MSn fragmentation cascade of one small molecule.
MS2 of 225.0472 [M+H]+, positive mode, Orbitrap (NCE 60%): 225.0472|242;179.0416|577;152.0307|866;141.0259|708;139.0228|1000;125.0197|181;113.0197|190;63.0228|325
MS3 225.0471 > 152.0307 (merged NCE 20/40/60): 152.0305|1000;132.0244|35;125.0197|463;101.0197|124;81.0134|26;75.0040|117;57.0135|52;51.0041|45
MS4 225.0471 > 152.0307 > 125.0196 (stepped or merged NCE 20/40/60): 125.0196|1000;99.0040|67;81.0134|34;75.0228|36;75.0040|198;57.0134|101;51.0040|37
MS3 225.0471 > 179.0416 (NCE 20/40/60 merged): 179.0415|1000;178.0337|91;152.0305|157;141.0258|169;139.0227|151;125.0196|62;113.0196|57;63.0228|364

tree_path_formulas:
C10H7F2N2O2+ -(CH2O2)-> C9H5F2N2+
Question: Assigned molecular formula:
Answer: C10H6F2N2O2
Question: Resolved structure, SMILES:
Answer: O=C(O)c1ccn(-c2c(F)cccc2F)n1
